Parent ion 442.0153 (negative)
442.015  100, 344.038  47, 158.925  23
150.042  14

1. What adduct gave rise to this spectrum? [M-H]-
2. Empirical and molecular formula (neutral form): C10H15N5O11P2
3. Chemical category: Purine nucleotides / Purine ribonucleotides
4. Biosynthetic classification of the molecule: Carbohydrates; Nucleosides; Purine nucleos(t)ides
5. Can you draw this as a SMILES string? Nc1nc(=O)c2ncn(C3OC(COP(=O)(O)OP(=O)(O)O)C(O)C3O)c2[nH]1
6. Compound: Guanosine Diphosphate
7. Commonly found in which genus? Homo
8. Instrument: Orbitrap ID-X
9. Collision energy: NCE 20%
